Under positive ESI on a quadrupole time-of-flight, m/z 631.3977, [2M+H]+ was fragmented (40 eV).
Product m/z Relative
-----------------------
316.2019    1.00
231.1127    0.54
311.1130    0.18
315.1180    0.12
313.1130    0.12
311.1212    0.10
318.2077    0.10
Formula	C18H25N3O2
Fragments	316.2019 C18H26N3O2+; 231.1127 C13H15N2O2+
Smiles	CC(C)CN1CC(C(=O)N2CCC(c3ccccn3)C2)CC1=O
Name	1-(2-methylpropyl)-4-[3-(pyridin-2-yl)pyrrolidine-1-carbonyl]pyrrolidin-2-one
